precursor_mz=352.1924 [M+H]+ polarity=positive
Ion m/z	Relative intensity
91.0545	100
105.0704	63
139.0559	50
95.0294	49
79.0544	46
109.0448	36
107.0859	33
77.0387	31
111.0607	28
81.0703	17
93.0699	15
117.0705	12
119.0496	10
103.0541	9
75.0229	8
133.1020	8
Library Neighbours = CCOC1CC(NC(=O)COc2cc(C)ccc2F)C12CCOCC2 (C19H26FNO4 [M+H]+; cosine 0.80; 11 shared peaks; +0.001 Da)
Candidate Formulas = C19H26FNO4 (+1.5 ppm), C9H24F3N7O4 (+2.7 ppm), C12H23F2N7O3 (+5.9 ppm), C10H25F4N7S (+6.5 ppm), C15H22FN7O2 (+9.2 ppm); 34 CHNOPSFCl formulas within 10 ppm
Formula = C19H26FNO4
Smiles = C1(O)C(CNC(=O)C(C)Oc2cccc(F)c2)CCC12CCOCC2
Instrument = Bruker timsTOF Pro 2
Collision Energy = 60 eV
Ccs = 186.2
